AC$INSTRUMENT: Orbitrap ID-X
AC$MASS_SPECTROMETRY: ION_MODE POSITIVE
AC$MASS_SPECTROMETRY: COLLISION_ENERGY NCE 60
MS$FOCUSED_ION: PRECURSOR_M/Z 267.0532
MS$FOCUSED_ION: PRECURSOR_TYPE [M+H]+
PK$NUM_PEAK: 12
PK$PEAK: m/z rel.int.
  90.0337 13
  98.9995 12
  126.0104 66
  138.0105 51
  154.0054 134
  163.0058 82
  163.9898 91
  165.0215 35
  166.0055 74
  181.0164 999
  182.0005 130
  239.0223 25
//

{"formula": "C12H11ClN2O3", "groups": "ester; benzene ring; pyrimidine; aryl chloride", "smiles": "CCOC(=O)Cn1cnc2cc(Cl)ccc2c1=O"}
